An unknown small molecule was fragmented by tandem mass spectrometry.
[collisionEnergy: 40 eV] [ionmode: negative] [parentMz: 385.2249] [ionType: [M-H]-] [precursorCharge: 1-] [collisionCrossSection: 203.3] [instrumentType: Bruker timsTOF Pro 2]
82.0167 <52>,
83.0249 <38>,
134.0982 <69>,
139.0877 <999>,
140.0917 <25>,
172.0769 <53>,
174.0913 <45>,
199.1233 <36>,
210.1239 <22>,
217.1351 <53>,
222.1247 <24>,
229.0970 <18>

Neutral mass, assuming [M-H]-: 385.2249 + 1.0073 = 386.2322 Da.
Considering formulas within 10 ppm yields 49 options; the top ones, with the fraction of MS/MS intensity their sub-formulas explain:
C21H30N4O3 +1.0 ppm, 98%
C15H31N8O2P +3.7 ppm, 100%
C14H27FN10O2 +5.0 ppm, 100%
Fragment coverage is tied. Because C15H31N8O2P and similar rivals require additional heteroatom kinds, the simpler C21H30N4O3 is chosen (+1.0 ppm; RDBE 9).
Key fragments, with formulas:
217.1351 C13H17N2O-, loss of C8H12N2O2
174.0913 C11H12NO-, loss of C10H17N3O2
172.0769 C11H10NO-, loss of C10H19N3O2
139.0877 C7H11N2O-, loss of C14H18N2O2
134.0982 C9H12N-, loss of C12H17N3O3
83.0249 C3H3N2O-, loss of C18H26N2O2
82.0167 C3H2N2O-, loss of C18H27N2O2
Fragment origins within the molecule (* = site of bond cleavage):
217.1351 *CN(C)CC(=O)Nc1c(C)cc(C)cc1C
174.0913 *CC(=O)Nc1c(C)cc(C)cc1C
139.0877 *Nc1cc(C(C)(C)C)no1
134.0982 *Nc1c(C)cc(C)cc1C
Best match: N-(3-tert-butyl-1,2-oxazol-5-yl)-2-[methyl({[(2,4,6-trimethylphenyl)carbamoyl]methyl})amino]acetamide (C21H30N4O3), SMILES Cc1cc(C)c(NC(=O)CN(C)CC(=O)Nc2cc(C(C)(C)C)no2)c(C)c1
